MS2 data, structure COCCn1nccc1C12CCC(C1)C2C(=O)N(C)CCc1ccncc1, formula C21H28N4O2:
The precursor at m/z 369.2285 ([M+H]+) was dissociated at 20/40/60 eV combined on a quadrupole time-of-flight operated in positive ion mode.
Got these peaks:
106.0656, 100 "C7H8N+"; 201.1028, 8 "C12H13N2O+"; 233.1294, 24 "C13H17N2O2+"; 264.1717, 70 "C14H22N3O2+"; 369.2297, 87 "C21H29N4O2+"
Ion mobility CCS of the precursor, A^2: 177.2
